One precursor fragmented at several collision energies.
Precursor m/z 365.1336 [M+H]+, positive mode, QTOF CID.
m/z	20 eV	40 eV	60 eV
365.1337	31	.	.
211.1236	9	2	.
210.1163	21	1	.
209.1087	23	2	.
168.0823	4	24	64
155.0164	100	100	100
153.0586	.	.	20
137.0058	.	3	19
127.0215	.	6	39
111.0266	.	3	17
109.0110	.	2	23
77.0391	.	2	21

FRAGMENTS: 209.1087 C11H14FN2O+; 168.0823 C9H11FNO+; 155.0164 C7H7O2S+; 137.0058 C7H5OS+; 127.0215 C6H7OS+; 111.0266 C6H7S+; 109.0110 C6H5S+; 77.0391 C6H5+
FORMULA: C18H21FN2O3S
SMILES: COc1cc(N2CCN(Cc3cc(C(=O)O)sc3C)CC2)ccc1F
